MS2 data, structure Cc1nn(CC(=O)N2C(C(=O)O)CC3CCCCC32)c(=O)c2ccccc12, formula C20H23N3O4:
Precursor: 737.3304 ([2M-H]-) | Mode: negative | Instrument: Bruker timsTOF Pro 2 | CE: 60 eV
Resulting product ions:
# ABUNDANT, over 30%
368.160 [C20H22N3O4-]; 168.102 [C9H14NO2-]
# LESS ABUNDANT, 5 to 30%
144.043; 144.045 [C9H6NO-]; 265.158; 145.050; 324.170 [C19H22N3O2-]
Collision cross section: 256.1
